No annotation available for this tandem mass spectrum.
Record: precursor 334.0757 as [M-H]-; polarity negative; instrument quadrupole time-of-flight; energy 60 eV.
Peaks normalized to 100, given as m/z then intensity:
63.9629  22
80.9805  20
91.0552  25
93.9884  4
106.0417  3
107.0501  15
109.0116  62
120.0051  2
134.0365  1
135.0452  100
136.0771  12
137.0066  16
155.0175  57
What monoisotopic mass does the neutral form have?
335.0827
State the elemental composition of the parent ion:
C16H16NO5S-
Can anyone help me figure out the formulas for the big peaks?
155.0175 C7H7O2S-; 137.0066 C7H5OS-; 136.0771 C8H10NO-; 135.0452 C8H7O2-; 109.0116 C6H5S-; 107.0501 C7H7O-; 91.0552 C7H7-; 63.9629 O2S-
What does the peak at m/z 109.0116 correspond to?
C6H5S-
Product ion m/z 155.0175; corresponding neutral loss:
C9H9NO3
Molecular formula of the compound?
C16H17NO5S
Unsaturation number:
9
Substructure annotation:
carboxylic acid; phenol; aniline nitrogen; sulfonamide; benzene ring
Best-matching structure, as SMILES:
CCc1ccc(O)c(NS(=O)(=O)c2ccc(C)c(C(=O)O)c2)c1
